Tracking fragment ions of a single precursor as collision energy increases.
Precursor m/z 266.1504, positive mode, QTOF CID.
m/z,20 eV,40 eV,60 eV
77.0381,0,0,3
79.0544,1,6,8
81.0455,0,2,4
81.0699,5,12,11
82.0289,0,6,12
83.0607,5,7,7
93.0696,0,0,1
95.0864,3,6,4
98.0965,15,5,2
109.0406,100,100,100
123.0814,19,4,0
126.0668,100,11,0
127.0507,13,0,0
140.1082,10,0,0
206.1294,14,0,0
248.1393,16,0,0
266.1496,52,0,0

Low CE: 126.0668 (C5H8N3O+) most intense. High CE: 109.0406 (C5H5N2O+) most intense.
ADDUCT: [M+H]+
FRAGMENTS: 248.1393 C13H18N3O2+; 206.1294 C11H16N3O+; 126.0668 C5H8N3O+; 123.0814 C8H11O+; 109.0406 C5H5N2O+; 98.0965 C6H12N+; 82.0289 C4H4NO+; 81.0699 C6H9+
FORMULA: C13H19N3O3
SMILES: n1(C)cc(C(=O)NC2(CC(=O)O)CCCCC2)cn1
